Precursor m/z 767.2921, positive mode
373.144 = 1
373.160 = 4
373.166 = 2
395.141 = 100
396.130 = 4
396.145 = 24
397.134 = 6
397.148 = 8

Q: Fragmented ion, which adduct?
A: [2M+Na]+
Q: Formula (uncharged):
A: C20H24N2O3S
Q: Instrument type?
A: Bruker timsTOF Pro 2
Q: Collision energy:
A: 20 eV
Q: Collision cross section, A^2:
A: 286.1
